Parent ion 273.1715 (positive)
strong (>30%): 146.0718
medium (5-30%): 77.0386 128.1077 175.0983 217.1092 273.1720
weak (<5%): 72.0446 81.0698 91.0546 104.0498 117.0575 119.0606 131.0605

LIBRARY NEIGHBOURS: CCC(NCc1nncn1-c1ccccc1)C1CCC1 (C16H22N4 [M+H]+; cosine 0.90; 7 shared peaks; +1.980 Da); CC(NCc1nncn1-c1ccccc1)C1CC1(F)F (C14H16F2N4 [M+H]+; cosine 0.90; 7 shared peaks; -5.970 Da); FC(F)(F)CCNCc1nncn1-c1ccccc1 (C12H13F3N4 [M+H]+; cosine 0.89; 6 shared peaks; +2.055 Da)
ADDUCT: [M+H]+
NEUTRAL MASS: 272.1637
FORMULA: C15H20N4O
FRAGMENTS: 217.1092 C11H13N4O+; 146.0718 C8H8N3+; 77.0386 C6H5+
SMILES: CC1(C)CC(NCc2nncn2-c2ccccc2)CO1
INSTRUMENT: Bruker timsTOF Pro 2
COLLISION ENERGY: stepped 20/40/60 eV
CCS: 163.2
